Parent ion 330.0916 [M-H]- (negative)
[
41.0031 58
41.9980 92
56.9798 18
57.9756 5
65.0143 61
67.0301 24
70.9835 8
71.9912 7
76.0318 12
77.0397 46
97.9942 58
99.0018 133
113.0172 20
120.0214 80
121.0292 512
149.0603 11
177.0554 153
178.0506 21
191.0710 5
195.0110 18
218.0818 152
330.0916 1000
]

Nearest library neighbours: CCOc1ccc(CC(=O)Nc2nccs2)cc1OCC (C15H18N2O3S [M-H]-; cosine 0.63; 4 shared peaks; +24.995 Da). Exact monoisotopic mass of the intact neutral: 331.0991. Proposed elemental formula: C16H17N3O3S. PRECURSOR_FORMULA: C16H16N3O3S-. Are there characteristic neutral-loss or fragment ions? 41.9980 = cyanate. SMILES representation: n1ccsc1N1CCC(NC(=O)c2ccc(C(=O)OC)cc2)C1. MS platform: Orbitrap ID-X, MSn scans merged into one pseudo-MS2. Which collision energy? stepped or merged NCE 20/40/45/60.
